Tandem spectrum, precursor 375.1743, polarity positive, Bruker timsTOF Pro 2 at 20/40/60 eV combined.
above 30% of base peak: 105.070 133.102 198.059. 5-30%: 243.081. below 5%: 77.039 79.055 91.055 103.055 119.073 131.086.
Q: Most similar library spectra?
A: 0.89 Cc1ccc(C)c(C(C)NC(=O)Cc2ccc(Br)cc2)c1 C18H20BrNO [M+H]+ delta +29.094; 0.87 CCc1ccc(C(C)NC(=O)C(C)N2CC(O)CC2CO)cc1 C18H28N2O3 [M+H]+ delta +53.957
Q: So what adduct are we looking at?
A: [M+H]+
Q: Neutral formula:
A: C20H26N2O3S
Q: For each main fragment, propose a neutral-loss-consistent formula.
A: 198.059 C9H12NO2S+, 133.102 C10H13+, 105.070 C8H9+, 91.055 C7H7+
Q: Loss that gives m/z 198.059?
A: C11H15NO
Q: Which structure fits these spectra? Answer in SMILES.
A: CCc1ccc(C(C)NC(=O)CNc2cc(S(C)(=O)=O)ccc2C)cc1
